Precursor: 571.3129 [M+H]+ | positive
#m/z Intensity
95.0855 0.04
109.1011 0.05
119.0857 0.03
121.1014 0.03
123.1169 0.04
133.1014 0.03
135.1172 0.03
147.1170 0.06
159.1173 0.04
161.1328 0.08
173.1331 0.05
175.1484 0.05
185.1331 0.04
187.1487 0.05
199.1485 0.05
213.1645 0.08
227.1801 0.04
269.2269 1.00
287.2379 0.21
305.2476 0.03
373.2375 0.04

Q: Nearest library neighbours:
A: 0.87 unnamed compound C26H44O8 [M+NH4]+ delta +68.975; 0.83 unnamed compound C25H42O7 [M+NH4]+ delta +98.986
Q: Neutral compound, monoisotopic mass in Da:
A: 570.3040
Q: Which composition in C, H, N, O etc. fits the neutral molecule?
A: C29H46O11
Q: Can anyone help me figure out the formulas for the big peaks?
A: 287.2379 C20H31O+; 269.2269 C20H29+; 213.1645 C16H21+; 161.1328 C12H17+; 147.1170 C11H15+
Q: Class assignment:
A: Terpene glycosides
Q: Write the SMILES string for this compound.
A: C=C1C(OC2OC(CO)C(O)C(O)C2O)CC2C(C)(C)C(O)CCC2(C)C1CCC(C)=CCOC(=O)CC(=O)O
Q: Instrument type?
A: Orbitrap ID-X
Q: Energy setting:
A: NCE 30
